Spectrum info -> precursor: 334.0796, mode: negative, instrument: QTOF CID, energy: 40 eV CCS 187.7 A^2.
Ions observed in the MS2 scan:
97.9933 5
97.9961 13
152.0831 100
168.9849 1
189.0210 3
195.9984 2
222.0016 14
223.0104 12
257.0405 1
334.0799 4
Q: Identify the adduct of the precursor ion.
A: [M-H]-
Q: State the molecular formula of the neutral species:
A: C16H18ClN3OS
Q: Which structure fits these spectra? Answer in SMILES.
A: O=C(Nc1ncc(Cc2cccc(Cl)c2)s1)C1CCCNC1
Q: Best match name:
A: N-{5-[(3-chlorophenyl)methyl]-1,3-thiazol-2-yl}piperidine-3-carboxamide
